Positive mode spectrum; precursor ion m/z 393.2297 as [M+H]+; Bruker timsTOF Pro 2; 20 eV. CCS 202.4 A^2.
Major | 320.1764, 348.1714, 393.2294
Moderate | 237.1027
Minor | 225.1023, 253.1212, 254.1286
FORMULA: C23H28N4O2
FRAGMENTS: 348.1714 C21H22N3O2+, 320.1764 C20H22N3O+, 237.1027 C15H13N2O+, 225.1023 C14H13N2O+
SMILES: CCNC(=O)C1(NCc2nc3ccccc3n2-c2ccc(OC)cc2)CCCC1
